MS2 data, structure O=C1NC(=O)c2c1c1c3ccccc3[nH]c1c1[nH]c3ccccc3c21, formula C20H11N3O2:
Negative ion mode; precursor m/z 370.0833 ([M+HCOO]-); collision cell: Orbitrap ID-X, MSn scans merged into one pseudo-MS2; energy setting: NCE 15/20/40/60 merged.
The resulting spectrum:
324.0777 : 100, 280.0877 : 37, 279.0801 : 9
